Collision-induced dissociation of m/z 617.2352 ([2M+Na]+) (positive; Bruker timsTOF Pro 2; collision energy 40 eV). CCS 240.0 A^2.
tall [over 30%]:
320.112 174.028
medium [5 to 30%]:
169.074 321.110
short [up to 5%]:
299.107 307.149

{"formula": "C15H15N5O2", "fragments": "320.112 C15H15N5NaO2+; 174.028 C6H5N3NaO2+; 169.074 C9H10N2Na+", "smiles": "CN(Cc1ccc(C#N)cc1)C(=O)Nc1nccn(C)c1=O", "name": "3-[(4-cyanophenyl)methyl]-3-methyl-1-(4-methyl-3-oxo-3,4-dihydropyrazin-2-yl)urea"}
